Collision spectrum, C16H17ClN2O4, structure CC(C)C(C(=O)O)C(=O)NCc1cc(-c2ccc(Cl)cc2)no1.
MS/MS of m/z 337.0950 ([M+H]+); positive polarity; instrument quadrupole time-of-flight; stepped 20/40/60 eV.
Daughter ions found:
abundant [30-100%]	192.022, 209.048, 235.028, 111.001
less abundant [5-30%]	164.027, 138.997, 319.085, 277.038
Ion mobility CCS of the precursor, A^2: 184.8
